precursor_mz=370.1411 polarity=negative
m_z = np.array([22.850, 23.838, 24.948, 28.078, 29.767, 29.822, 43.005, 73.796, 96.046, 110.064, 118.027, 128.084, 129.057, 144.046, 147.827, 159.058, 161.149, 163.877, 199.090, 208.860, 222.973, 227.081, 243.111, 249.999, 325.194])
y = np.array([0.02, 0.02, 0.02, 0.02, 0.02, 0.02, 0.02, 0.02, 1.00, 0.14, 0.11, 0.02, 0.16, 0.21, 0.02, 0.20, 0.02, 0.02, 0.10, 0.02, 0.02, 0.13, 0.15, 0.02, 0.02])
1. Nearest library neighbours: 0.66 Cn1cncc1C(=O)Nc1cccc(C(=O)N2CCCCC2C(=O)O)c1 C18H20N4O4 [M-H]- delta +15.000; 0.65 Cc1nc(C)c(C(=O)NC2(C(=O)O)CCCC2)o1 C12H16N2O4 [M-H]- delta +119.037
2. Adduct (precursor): [M-H]-
3. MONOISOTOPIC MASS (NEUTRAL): 371.1481
4. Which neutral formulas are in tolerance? C19H21N3O5 (+0.7 ppm), C12H24ClF2N7S (+3.6 ppm), C13H30N3O3PS2 (+4.7 ppm), C15H31ClNO3PS (+8.9 ppm); 83 CHNOPSFCl formulas within 10 ppm
5. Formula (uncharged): C19H21N3O5
6. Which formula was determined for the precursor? C19H20N3O5-
7. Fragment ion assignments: 199.090 C12H11N2O-; 159.058 C9H7N2O-; 144.046 C9H6NO-; 110.064 C6H8NO-; 96.046 C5H6NO-
8. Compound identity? 1-[3-(2,4-dimethyl-1,3-oxazole-5-amido)benzoyl]piperidine-2-carboxylic acid
9. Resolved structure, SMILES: Cc1nc(C)c(C(=O)Nc2cccc(C(=O)N3CCCCC3C(=O)O)c2)o1
10. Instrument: Bruker timsTOF Pro 2
11. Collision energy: 60 eV
12. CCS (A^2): 200.1
